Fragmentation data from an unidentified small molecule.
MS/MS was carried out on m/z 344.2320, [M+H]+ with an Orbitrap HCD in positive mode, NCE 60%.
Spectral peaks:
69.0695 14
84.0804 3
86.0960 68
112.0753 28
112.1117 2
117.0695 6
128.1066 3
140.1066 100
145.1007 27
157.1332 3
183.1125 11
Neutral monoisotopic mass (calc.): 343.2260. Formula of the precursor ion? C20H30N3O2+. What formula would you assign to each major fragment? 145.1007 C11H13+, 140.1066 C8H14NO+, 112.0753 C6H10NO+, 86.0960 C5H12N+, 69.0695 C5H9+. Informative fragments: 84.0804 = tetrahydropyridinium (piperidine type). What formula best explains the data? C20H29N3O2. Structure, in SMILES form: O=C(NCCC(=O)N1CCCCC1)NCC1CCCc2ccccc21.
